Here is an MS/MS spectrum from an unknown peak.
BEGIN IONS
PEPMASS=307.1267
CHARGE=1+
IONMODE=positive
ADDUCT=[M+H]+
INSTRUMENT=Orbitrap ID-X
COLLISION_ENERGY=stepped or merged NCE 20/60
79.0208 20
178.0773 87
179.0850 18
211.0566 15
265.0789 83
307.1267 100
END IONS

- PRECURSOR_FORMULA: C19H19N2S+
- The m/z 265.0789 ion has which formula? C16H13N2S+
- Neutral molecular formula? C19H18N2S
- Can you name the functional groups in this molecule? thioether, benzene ring
- Predicted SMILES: C1=C(c2ccc(-c3ccccc3)cc2)N2CCCCN=C2S1
- Assigned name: 3-(4-phenylphenyl)-5,6,7,8-tetrahydro-[1,3]thiazolo[3,2-a][1,3]diazepine
